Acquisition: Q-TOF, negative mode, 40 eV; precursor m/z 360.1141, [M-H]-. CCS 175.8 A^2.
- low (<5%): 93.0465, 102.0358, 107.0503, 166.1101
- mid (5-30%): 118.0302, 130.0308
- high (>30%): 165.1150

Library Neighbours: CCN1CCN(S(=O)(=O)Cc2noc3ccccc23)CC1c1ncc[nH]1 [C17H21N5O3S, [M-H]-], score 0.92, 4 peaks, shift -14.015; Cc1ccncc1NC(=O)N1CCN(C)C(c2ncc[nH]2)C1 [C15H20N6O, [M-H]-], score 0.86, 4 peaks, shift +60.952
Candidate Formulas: C15H27Cl2F2NS (+1.2 ppm), C16H19N5O3S (+1.4 ppm), C11H14F3N9O2 (-2.4 ppm), C10H24ClN5O5S (+7.5 ppm); 88 CHNOPSFCl formulas within 10 ppm
Formula: C16H19N5O3S
Fragments: 165.1150 C8H13N4-; 130.0308 C8H4NO-; 118.0302 C7H4NO-; 102.0358 C7H4N-
Smiles: CN1CCN(S(=O)(=O)Cc2noc3ccccc23)CC1c1ncc[nH]1
